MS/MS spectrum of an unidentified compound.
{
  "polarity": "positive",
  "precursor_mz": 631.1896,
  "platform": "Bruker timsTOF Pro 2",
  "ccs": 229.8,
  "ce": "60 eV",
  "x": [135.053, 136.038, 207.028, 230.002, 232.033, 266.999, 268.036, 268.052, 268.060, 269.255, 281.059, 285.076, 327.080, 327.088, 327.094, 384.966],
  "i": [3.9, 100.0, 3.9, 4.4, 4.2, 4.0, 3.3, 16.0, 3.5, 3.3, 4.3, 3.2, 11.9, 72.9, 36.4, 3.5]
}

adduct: [2M+Na]+
formula: C14H16N4O2S
smiles: CC(=O)NCCC(=O)Nc1nnc(Cc2ccccc2)s1
